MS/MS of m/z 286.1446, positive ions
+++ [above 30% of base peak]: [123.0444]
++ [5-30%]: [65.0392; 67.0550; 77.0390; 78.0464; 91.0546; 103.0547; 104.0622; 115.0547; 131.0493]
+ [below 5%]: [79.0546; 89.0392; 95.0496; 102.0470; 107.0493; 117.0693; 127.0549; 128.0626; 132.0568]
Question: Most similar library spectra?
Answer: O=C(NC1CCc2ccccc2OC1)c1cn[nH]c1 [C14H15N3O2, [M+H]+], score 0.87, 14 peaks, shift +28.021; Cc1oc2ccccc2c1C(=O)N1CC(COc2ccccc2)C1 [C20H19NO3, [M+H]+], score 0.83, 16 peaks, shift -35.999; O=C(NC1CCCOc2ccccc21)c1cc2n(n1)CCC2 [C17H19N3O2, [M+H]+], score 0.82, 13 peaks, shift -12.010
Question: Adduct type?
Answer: [M+H]+
Question: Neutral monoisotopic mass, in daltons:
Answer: 285.1365
Question: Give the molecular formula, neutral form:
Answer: C17H19NO3
Question: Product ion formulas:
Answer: 131.0493 C9H7O+, 123.0444 C7H7O2+, 115.0547 C9H7+, 91.0546 C7H7+, 77.0390 C6H5+
Question: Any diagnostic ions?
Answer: 77.0390 = phenyl
Question: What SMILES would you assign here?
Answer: COc1ccc(C2(NC(=O)c3oc(C)cc3C)CC2)cc1
Question: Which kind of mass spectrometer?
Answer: Bruker timsTOF Pro 2
Question: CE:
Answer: 60 eV
